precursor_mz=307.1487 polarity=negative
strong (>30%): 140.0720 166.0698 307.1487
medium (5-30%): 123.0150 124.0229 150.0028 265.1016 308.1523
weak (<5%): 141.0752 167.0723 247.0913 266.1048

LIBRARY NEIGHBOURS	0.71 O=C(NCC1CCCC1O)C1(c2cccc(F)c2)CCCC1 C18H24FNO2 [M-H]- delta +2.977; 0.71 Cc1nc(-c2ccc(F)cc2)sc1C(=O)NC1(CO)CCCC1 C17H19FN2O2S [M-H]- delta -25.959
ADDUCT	[M-H]-
NEUTRAL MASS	308.1558
FORMULA	C16H24N2O2S
SMILES	CC(C)Sc1ccccc1NC(=O)CNC(=O)C(C)(C)C
NAME	2,2-dimethyl-N-({[2-(propan-2-ylsulfanyl)phenyl]carbamoyl}methyl)propanamide
INSTRUMENT	Bruker timsTOF Pro 2
COLLISION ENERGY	20 eV
CCS	177.0
